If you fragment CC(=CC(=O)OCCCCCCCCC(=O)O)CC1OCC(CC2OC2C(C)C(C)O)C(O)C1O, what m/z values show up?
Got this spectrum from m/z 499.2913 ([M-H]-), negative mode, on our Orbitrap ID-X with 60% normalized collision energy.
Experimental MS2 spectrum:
above 30% of base peak	173.1178 [C9H17O3-]
5-30%	95.0499 [C6H7O-] 97.0656 [C6H9O-] 123.0448 [C7H7O2-] 127.1124 [C8H15O-]
below 5%	79.0550 [C6H7-]
